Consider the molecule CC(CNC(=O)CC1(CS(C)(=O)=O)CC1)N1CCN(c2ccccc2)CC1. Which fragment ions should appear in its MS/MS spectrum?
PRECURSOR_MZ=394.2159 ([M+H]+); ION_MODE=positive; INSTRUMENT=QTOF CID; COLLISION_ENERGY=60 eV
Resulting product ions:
65.039=0.19 <C5H5+>;
67.055=1.00 <C5H7+>;
69.070=0.14 <C5H9+>;
81.001=0.73 <CH5O2S+>;
83.049=0.35 <C5H7O+>;
84.044=0.24 <C4H6NO+>;
84.056=0.18;
94.065=0.19 <C6H8N+>;
95.050=0.57 <C6H7O+>;
99.068=0.19 <C5H9NO+>;
110.097=0.16 <C7H12N+>;
112.076=0.23 <C6H10NO+>;
120.081=0.39 <C8H10N+>;
124.113=0.28 <C8H14N+>;
132.081=0.17 <C9H10N+>;
138.092=0.51 <C8H12NO+>;
147.049=0.44 <C6H11O2S+>;
152.108=0.43 <C9H14NO+>;
153.115=0.34 <C9H15NO+>;
232.101=0.18 <C10H18NO3S+>
Collision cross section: 193.4
